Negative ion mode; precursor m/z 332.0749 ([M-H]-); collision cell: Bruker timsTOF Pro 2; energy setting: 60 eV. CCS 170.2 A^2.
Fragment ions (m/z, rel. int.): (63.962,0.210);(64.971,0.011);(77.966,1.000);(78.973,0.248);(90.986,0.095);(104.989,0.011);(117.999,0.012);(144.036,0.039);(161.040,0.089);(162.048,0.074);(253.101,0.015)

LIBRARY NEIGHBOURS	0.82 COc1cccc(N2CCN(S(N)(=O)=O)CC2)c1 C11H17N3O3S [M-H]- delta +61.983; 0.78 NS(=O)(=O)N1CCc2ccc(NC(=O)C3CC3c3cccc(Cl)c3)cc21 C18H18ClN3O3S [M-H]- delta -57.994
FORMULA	C12H19N3O4S2
FRAGMENTS	162.048 C5H10N2O2S-, 161.040 C5H9N2O2S-, 144.036 C5H8N2OS-, 90.986 C2H3O2S-, 78.973 HNO2S-, 77.966 NO2S-, 63.962 O2S-
SMILES	c1(CS(=O)(=O)NC2CCN(S(N)(=O)=O)CC2)ccccc1
